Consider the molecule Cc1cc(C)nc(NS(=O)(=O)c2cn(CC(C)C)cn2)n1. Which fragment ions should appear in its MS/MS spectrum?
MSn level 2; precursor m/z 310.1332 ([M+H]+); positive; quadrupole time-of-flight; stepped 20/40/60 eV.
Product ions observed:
TALL, > 30 %: 310.134 [C13H20N5O2S+] / 187.054 [C7H11N2O2S+]
MEDIUM, 5–30 %: 125.108 [C7H13N2+] / 130.991 [C3H3N2O2S+]
SHORT, ≤ 5 %: 84.081 / 189.051 / 123.092 [C7H11N2+] / 87.001 [C2H3N2S+] / 69.045 [C3H5N2+] / 124.088 [C6H10N3+] / 123.079 / 96.081
CCS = 172.7
